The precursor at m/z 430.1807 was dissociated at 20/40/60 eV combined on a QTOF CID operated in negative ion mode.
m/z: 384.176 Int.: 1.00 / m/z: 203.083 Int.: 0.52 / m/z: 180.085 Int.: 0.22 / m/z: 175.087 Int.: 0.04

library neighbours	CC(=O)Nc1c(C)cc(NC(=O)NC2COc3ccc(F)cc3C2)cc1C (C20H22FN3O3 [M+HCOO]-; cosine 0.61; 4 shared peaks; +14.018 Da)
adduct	[M+HCOO]-
neutral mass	385.1824
formula	C21H27N3O2S
rdbe	10
smiles	CCNC(=O)c1cccc(CNC(=O)c2ccc(CN3CCCCC3)s2)c1
